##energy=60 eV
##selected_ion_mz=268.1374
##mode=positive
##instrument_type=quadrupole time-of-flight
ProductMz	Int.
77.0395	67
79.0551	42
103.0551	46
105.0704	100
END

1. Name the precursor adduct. [M+H]+
2. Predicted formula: C14H21NO2S
3. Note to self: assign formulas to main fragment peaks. 105.0704 C8H9+, 103.0551 C8H7+, 79.0551 C6H7+, 77.0395 C6H5+
4. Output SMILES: C(C)CNC(=O)C(C)S(=O)Cc1cccc(C)c1
5. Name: 2-[(3-methylphenyl)methanesulfinyl]-N-propylpropanamide
